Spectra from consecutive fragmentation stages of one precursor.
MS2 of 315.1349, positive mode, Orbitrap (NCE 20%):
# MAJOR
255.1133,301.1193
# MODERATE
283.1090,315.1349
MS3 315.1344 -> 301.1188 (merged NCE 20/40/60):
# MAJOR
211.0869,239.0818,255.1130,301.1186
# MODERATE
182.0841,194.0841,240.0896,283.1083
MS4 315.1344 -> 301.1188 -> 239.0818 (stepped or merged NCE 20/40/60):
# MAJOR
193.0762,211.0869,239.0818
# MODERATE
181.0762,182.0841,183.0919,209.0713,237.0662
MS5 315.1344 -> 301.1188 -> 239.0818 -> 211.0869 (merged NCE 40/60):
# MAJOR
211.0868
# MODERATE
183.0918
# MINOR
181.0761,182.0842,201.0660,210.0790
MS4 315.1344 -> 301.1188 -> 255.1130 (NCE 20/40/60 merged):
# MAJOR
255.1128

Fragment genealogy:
C17H19N2O4+ -(CH2)-> C16H17N2O4+ -(C2H6O2)-> C14H11N2O2+ -(CO)-> C13H11N2O+
C17H19N2O4+ -(CH2)-> C16H17N2O4+ -(CH2O2)-> C15H15N2O2+
1. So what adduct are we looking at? [M+H]+
2. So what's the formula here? C17H18N2O4
3. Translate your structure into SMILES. CCc1c(C(=O)OC)ncc2[nH]c3cc(OC)c(OC)cc3c12
4. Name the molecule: DMCM
